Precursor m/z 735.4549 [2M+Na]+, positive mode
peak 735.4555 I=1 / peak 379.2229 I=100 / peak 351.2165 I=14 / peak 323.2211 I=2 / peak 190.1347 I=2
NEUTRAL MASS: 356.2325
FORMULA: C19H28N6O
FRAGMENTS: 379.2229 C19H28N6NaO+
SMILES: Cc1c(C(=O)N2CC3(CCCCC3)C2C(C)C)nnn1-c1ccn(C)n1
INSTRUMENT: Bruker timsTOF Pro 2
COLLISION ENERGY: stepped 20/40/60 eV
CCS: 289.3
